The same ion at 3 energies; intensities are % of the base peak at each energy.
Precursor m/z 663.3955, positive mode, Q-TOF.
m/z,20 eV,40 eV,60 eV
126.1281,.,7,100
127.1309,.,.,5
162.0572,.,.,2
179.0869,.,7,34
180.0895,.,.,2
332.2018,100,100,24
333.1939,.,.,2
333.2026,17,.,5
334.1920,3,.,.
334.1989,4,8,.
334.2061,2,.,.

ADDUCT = [2M+H]+
FRAGMENTS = 126.1281 C8H16N+
FORMULA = C15H29N3O3S
SMILES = CS(=O)(=O)N1CCC(CNC(=O)C(N)CC2CCCCC2)C1
